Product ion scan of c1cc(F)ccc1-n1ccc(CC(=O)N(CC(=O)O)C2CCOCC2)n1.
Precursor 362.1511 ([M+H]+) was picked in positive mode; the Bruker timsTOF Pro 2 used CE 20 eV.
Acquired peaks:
strong (>30%): 160.0972 [C7H14NO3+] 175.0670 [C10H8FN2+] 203.0619 [C11H8FN2O+] 221.0724 278.0942 [C13H13FN3O3+] 344.1410 [C18H19FN3O3+] 362.1513 [C18H21FN3O4+]
medium (5-30%): 114.0919 [C6H12NO+]
Ion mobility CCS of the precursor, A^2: 187.8
